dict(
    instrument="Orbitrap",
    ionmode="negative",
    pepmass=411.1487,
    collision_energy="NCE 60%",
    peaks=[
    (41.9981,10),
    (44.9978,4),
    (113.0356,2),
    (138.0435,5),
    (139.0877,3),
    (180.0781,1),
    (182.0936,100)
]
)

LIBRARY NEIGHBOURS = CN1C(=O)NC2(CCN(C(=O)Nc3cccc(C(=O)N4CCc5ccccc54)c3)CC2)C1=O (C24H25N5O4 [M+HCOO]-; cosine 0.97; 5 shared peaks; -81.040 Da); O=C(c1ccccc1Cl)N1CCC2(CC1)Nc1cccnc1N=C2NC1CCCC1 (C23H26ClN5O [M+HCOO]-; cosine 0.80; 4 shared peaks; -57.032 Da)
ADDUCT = [M+HCOO]-
NEUTRAL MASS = 366.1503
CANDIDATE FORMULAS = C16H28Cl2F4 (+0.2 ppm), C17H20F2N4O3 (+0.4 ppm), C20H22N4OS (-2.6 ppm); 42 CHNOPSFCl formulas within 5 ppm
FORMULA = C17H20F2N4O3
GROUPS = imide, urea, benzene ring, piperidine, aryl fluoride
SMILES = CC(NC(=O)N1CCC2(CC1)NC(=O)N(C)C2=O)c1cccc(F)c1F
